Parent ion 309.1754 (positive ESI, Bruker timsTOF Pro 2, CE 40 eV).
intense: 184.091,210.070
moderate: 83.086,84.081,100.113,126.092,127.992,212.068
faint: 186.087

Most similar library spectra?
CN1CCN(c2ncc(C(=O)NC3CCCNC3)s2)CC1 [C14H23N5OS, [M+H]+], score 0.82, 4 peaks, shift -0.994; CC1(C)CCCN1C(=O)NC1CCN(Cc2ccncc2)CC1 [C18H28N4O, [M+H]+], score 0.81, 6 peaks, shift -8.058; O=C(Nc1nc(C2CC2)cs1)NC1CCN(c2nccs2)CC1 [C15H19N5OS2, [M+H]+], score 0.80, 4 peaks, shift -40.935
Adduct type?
[M+H]+
What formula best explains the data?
C15H24N4OS
Main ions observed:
210.070 C9H12N3OS+, 184.091 C8H14N3S+, 126.092 C7H12NO+, 84.081 C5H10N+, 83.086 C6H11+
Resolved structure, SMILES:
CC1(C)CCCN1C(=O)Nc1nnc(C2CCCCC2)s1
